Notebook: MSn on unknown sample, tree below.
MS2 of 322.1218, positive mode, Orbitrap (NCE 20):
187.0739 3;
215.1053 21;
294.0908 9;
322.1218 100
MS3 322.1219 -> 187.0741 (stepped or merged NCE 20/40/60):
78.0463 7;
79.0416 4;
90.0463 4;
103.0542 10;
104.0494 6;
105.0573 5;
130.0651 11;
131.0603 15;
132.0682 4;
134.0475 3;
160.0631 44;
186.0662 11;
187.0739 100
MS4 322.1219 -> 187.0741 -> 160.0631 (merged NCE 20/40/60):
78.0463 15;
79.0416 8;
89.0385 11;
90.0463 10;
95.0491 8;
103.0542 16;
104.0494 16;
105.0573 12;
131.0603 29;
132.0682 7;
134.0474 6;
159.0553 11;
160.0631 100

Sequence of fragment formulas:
C15H20N3O3S+ -(C5H11O2S)-> C10H9N3O+ -(CHN)-> C9H8N2O+
1. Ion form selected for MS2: [M+H]+
2. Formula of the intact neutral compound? C15H19N3O3S
3. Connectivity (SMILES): CCCS(=O)(=O)Nc1cccc(-c2ccc(OCC)nn2)c1
4. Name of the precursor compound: N-[3-(6-ethoxypyridazin-3-yl)phenyl]propane-1-sulfonamide
